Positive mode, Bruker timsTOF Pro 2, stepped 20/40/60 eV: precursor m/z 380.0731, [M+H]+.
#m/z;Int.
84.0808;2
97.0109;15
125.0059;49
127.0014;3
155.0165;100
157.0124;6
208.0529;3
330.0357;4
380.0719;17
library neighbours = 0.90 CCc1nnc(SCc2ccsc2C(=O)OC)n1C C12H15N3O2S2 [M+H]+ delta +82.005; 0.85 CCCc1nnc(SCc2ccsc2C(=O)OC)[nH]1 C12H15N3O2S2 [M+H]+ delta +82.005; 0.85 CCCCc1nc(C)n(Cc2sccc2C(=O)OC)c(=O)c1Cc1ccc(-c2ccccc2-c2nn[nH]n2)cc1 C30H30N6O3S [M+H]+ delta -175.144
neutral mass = 379.0645
candidate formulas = C18H16Cl2FN3O (+1.0 ppm), C9H11F6N7OS (+2.2 ppm), C16H15ClFN5OS (-3.1 ppm), C18H18ClNO4S (+3.5 ppm), C14H11ClF5N5 (+9.3 ppm); 147 CHNOPSFCl formulas within 10 ppm
formula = C18H18ClNO4S
precursor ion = C18H19ClNO4S+
smiles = COCc1csc(C(=O)N2CC(C(=O)O)C(c3ccc(Cl)cc3)C2)c1
